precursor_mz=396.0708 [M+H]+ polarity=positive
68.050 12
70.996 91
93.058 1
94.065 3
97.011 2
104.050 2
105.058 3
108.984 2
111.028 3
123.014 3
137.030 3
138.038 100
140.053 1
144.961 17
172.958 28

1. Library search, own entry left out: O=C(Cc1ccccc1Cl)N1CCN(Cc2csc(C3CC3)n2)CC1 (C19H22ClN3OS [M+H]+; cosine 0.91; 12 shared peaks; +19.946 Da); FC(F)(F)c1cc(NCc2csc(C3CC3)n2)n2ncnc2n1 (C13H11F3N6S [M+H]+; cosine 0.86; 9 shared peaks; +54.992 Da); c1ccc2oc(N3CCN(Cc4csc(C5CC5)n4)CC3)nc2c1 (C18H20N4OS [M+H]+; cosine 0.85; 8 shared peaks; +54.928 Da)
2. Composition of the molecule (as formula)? C18H19Cl2N3OS
3. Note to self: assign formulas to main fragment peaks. 144.961 C6H3Cl2+; 138.038 C7H8NS+; 68.050 C4H6N+
4. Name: 1-[(2-cyclopropyl-1,3-thiazol-4-yl)methyl]-4-(2,3-dichlorobenzoyl)piperazine
5. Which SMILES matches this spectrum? c1(Cl)cccc(C(=O)N2CCN(Cc3csc(C4CC4)n3)CC2)c1Cl
6. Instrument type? Bruker timsTOF Pro 2
7. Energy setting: 60 eV
8. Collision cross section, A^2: 193.4
